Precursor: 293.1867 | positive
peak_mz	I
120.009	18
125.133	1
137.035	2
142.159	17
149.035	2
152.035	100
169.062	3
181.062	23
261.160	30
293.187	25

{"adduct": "[M+H]+", "neutral_mass": "292.1787", "candidate_formulas": "C9H24N8OS (+0.2 ppm), C16H24N2O3 (+2.5 ppm), C14H29O4P (-3.2 ppm), C16H24F4 (-6.8 ppm), C9H21FN8O2 (+7.8 ppm); 14 CHNOPSFCl formulas within 10 ppm", "formula": "C16H24N2O3", "fragments": "261.160 C15H21N2O2+; 181.062 C8H9N2O3+; 152.035 C7H6NO3+", "name": "methyl 4-[2,3-bis(propan-2-yl)azetidine-1-carbonyl]-1H-pyrrole-2-carboxylate", "smiles": "COC(=O)c1cc(C(=O)N2CC(C(C)C)C2C(C)C)c[nH]1", "instrument": "Bruker timsTOF Pro 2", "collision_energy": "20 eV", "ccs": "173.8"}
